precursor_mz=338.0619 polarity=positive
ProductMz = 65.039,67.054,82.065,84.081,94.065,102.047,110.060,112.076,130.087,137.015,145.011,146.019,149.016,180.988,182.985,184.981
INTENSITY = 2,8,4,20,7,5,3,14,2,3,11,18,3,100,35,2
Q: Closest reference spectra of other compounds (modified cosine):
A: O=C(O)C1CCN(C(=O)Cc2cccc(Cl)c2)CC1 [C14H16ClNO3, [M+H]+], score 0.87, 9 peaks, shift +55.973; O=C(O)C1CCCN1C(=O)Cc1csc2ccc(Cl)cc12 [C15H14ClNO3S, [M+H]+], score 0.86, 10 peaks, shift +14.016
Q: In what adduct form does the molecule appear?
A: [M+H]+
Q: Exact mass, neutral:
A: 337.0539
Q: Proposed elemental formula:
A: C16H16ClNO3S
Q: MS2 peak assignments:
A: 180.988 C9H6ClS+; 146.019 C9H6S+; 145.011 C9H5S+; 112.076 C6H10NO+; 94.065 C6H8N+; 84.081 C5H10N+; 82.065 C5H8N+; 67.054 C5H7+
Q: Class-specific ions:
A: 84.081 = tetrahydropyridinium (piperidine type)
Q: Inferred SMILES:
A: O=C(O)C1CCN(C(=O)Cc2csc3ccc(Cl)cc23)CC1
Q: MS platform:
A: Bruker timsTOF Pro 2
Q: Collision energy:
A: 60 eV
Q: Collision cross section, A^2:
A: 176.3
